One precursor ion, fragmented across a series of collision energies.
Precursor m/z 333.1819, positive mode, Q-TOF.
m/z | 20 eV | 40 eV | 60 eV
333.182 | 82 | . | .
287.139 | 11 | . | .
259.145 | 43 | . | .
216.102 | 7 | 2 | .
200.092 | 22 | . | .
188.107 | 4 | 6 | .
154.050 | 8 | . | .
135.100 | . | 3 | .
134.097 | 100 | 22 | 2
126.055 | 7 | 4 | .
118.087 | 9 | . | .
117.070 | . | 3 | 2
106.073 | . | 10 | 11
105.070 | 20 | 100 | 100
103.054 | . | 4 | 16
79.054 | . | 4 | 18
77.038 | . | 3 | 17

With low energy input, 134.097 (C9H12N+) is the prominent product ion; with high energy input, 105.070 (C8H9+) is.
- What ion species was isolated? [M+H]+
- what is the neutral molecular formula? C18H24N2O4
- Molecular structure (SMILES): CCOC(=O)C(C)NC(=O)C1CC(=O)N(CCc2ccccc2)C1
- What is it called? ethyl 2-{[5-oxo-1-(2-phenylethyl)pyrrolidin-3-yl]formamido}propanoate
